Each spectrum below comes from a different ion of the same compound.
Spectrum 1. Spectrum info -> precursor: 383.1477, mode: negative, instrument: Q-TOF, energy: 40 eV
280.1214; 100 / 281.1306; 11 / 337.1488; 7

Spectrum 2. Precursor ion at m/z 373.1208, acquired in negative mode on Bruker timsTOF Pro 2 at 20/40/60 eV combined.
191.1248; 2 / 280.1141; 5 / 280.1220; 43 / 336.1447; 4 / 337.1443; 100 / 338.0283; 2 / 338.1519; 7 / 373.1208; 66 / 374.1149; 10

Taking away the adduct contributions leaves 338.1495 from 383.1477 as [M+HCOO]-; 338.1514 from 373.1208 as [M+Cl]-.
formula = C16H23ClN4O2
fragments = from the [M+HCOO]- precursor, 280.1214 C14H19ClN3O-
smiles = NCC(=O)NCC(=O)NC1CCN(Cc2ccc(Cl)cc2)CC1
